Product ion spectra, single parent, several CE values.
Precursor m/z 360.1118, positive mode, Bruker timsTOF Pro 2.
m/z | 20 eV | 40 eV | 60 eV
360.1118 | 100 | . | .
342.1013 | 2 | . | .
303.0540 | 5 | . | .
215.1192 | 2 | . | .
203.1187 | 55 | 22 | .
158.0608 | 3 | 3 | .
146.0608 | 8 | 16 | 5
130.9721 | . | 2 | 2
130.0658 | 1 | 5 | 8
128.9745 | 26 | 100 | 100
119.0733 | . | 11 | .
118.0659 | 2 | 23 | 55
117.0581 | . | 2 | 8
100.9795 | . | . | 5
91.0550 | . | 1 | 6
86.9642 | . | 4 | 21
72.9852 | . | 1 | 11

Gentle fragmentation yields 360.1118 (C18H19ClN3O3+) as the main ion, while stronger fragmentation makes 128.9745 (C5H2ClO2+) the main ion.
{"adduct": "[M+H]+", "formula": "C18H18ClN3O3", "smiles": "O=C(NCC1CC(=O)N(C2CC2)C1c1cccnc1)c1ccoc1Cl"}
